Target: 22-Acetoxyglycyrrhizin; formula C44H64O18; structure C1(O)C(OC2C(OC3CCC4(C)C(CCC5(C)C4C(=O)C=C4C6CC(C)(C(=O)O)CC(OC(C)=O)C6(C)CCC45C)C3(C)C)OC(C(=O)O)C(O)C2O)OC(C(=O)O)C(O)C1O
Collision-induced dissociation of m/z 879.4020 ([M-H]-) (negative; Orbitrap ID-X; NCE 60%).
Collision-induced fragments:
59.0135(34)
71.0135(90)
72.9928(51)
75.0084(47)
85.0292(100)
87.0085(24)
99.0085(41)
113.0241(81)
